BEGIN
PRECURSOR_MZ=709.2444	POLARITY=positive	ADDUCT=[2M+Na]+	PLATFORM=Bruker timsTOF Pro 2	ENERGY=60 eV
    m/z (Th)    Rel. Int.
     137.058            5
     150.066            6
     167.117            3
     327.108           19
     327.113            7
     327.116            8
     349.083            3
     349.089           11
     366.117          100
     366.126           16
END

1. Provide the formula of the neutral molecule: C16H17N5O4
2. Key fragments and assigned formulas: 137.058 C6H10NaO2+
3. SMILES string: NC(=O)c1cnn2c(C(=O)N3CC4CCCC4(C(=O)O)C3)ccnc12
